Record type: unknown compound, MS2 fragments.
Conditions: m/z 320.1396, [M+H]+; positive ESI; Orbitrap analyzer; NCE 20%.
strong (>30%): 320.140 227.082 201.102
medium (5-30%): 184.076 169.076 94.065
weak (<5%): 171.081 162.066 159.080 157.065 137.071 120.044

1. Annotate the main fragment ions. 227.082 C13H11N2O2+, 201.102 C12H13N2O+, 184.076 C12H10NO+, 169.076 C11H9N2+, 94.065 C6H8N+
2. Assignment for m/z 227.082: C13H11N2O2+
3. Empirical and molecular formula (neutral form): C19H17N3O2
4. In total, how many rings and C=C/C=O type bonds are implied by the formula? 13
5. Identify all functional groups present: methoxy; urea; benzene ring
6. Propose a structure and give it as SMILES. COc1ccc2ccccc2c1C=NNC(=O)Nc1ccccc1
